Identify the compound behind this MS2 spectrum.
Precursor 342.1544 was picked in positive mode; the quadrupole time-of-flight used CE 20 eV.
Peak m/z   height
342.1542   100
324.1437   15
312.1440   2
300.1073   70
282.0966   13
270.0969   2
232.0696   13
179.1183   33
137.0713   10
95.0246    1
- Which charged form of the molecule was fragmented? [M+H]+
- Molecular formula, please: C15H18F3N5O
- Resolved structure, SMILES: CC(C)n1nccc1C1OCCC1Nc1ccc(C(F)(F)F)nn1
- Exam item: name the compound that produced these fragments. N-[(2S,3S)-2-[1-(propan-2-yl)-1H-pyrazol-5-yl]oxolan-3-yl]-6-(trifluoromethyl)pyridazin-3-amine
